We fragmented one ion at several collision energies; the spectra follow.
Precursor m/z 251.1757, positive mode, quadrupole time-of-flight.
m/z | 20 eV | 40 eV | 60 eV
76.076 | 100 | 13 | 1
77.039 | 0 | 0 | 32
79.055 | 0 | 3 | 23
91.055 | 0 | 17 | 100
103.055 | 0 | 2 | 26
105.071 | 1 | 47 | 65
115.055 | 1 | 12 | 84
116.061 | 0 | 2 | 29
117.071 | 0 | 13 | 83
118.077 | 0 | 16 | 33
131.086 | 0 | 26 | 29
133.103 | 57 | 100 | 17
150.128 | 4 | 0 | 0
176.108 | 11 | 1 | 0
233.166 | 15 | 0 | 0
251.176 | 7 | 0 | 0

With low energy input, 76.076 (C3H10NO+) is the prominent product ion; with high energy input, 91.055 (C7H7+) is.
ADDUCT	[M+H]+
FRAGMENTS	233.166 C14H21N2O+; 176.108 C11H14NO+; 133.103 C10H13+; 131.086 C10H11+; 117.071 C9H9+; 115.055 C9H7+; 105.071 C8H9+; 103.055 C8H7+
FORMULA	C14H22N2O2
SMILES	Cc1ccc(CCNC(=O)NCC(C)O)c(C)c1
